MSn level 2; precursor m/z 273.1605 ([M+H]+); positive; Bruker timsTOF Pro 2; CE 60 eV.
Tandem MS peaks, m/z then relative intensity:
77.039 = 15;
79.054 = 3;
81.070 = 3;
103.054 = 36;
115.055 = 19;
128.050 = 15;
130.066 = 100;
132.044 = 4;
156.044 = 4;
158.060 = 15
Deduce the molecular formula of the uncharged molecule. C16H20N2O2
Annotated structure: OCC1(NCc2cc3ccccc3nc2O)CCCC1
